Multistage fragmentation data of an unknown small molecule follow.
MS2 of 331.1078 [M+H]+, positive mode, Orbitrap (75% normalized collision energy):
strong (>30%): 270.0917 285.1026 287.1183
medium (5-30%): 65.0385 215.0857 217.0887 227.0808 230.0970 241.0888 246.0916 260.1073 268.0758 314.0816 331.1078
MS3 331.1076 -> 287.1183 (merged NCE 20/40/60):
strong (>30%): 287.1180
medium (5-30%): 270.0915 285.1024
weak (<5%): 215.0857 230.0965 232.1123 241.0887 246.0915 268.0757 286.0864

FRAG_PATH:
C20H15N2O3+ -(CO2)-> C19H15N2O+
1. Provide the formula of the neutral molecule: C20H14N2O3
2. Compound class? Benzopyrans / 1-benzopyrans
3. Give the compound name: Rhodamine 110
4. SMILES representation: OC(=O)c1ccccc1-c1c2ccc(=N)cc-2oc2cc(N)ccc12
